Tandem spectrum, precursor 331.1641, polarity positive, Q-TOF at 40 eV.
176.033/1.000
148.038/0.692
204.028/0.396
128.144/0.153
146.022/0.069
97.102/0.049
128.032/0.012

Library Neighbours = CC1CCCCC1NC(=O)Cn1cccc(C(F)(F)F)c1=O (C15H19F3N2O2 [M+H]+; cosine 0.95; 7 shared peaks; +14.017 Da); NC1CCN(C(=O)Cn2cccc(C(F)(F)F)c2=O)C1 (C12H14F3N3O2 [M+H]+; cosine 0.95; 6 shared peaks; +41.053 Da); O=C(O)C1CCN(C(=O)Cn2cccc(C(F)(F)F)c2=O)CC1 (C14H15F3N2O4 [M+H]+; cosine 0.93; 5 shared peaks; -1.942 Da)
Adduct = [M+H]+
Formula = C16H21F3N2O2
Name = N-methyl-N-(4-methylcyclohexyl)-2-[2-oxo-5-(trifluoromethyl)-1,2-dihydropyridin-1-yl]acetamide
Smiles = C1CC(N(C)C(=O)Cn2cc(C(F)(F)F)ccc2=O)CCC1C
